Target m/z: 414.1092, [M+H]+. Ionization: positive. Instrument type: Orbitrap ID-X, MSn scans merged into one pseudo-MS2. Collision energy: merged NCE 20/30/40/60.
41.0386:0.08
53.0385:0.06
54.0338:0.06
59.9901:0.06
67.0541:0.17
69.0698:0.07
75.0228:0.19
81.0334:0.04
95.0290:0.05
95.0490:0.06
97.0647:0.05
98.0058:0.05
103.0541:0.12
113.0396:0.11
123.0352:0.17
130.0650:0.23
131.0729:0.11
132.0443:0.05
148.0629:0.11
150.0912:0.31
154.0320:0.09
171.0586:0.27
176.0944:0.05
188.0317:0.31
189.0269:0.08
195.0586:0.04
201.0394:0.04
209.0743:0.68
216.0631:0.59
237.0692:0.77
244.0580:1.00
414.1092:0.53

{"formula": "C18H18F3N3O3S", "precursor_ion": "C18H19F3N3O3S+", "smiles": "CC(C)c1cc(=O)n2c(n1)SCC2CC(=O)Nc1ccc(OC(F)(F)F)cc1"}
